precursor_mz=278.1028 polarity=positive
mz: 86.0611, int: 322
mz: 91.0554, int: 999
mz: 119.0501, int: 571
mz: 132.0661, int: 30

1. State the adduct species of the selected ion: [M+H]+
2. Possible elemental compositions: C14H15NO5 (+1.8 ppm), C15H11N5O (-3.0 ppm), C9H16ClN5O3 (+4.9 ppm), C12H20FNOS2 (-5.5 ppm), C14H16ClN3O (-9.6 ppm); 21 CHNOPSFCl formulas within 10 ppm
3. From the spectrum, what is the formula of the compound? C14H15NO5
4. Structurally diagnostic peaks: 91.0554 = benzyl/tropylium
5. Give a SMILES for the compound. C1OCCN(C(=O)C2Cc3ccccc3O2)C1C(=O)O
6. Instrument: Bruker timsTOF Pro 2
7. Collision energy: 40 eV
8. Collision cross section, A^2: 159.7
